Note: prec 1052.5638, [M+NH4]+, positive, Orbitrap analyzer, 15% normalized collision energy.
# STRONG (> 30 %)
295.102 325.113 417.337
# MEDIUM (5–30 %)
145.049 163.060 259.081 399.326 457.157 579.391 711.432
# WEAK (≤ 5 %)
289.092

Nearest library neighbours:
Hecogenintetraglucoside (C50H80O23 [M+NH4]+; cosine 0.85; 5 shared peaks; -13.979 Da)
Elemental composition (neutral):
C50H82O22
Fragment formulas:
579.391 C33H55O8+, 417.337 C27H45O3+, 399.326 C27H43O2+, 163.060 C6H11O5+, 145.049 C6H9O4+
How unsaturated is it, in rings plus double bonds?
10
NP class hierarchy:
Terpenoids > Steroids
Molecular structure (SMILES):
OC1C(O)C(OC2C(CO)OC(OC3CCC4(C)C(CCC5C4CCC4(C)C5CC5OC6(CCC(C)CO6)C(C)C54)C3)C(O)C2O)OC(COC2OCC(O)C(O)C2O)C1OC1OC(CO)C(O)C(O)C1O
Organisms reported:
Asparagus filicinus
